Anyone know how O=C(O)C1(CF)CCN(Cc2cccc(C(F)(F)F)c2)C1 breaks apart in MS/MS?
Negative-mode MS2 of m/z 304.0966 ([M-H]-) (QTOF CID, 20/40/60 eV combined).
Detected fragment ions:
#mass, rel. int., annotation
94.0654, 302, C6H8N-
145.0268, 892, C7H4F3-
171.0609, 76, C12H8F-
200.0880, 98, C13H11FN-
211.0733, 167, C12H10F3-
220.0935, 93, C13H12F2N-
240.1002, 999, C13H13F3N-
304.0974, 97, C14H14F4NO2-
